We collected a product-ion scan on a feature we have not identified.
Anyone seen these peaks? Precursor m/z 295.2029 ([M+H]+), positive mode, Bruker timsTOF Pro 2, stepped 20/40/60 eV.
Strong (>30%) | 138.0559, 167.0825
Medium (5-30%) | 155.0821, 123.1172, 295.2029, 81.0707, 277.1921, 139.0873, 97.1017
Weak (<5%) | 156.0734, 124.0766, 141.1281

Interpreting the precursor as [M+H]+ gives M = 295.2029 - 1.0073, i.e. 294.1956 Da.
Within 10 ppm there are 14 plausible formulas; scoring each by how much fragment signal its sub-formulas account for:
C9H26N8OS +2.0 ppm, 82%
C16H26N2O3 +4.4 ppm, 98%
C11H27ClN6O +7.3 ppm, 74%
C10H27N6O2P +7.9 ppm, 16%
In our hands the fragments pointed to C16H26N2O3: +4.4 ppm, RDBE 5.
My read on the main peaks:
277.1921 C16H25N2O2+, loss of water (H2O)
167.0825 C8H11N2O2+, loss of C8H16O
155.0821 C7H11N2O2+, loss of C9H16O
141.1281 C9H17O+, loss of C7H10N2O2
139.0873 C7H11N2O+, loss of C9H16O2
138.0559 C7H8NO2+, loss of C9H19NO
123.1172 C9H15+, loss of C7H12N2O3
97.1017 C7H13+, loss of C9H14N2O3
81.0707 C6H9+, loss of C10H18N2O3
With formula C16H26N2O3, the structure that explains the spectrum is C(NC(=O)c1cc(C(C)C)on1)C1CCOC1C(C)(C)C.
Caveat: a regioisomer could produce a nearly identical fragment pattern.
